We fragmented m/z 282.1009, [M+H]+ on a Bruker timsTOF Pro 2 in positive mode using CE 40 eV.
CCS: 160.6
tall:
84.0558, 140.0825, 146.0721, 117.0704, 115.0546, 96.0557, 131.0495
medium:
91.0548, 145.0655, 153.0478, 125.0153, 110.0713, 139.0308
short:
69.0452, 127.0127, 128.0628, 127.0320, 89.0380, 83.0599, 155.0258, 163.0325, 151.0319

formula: C13H16ClN3O2
smiles: Cc1ccc(Cl)c(OCC(O)Cn2cc(C)nn2)c1
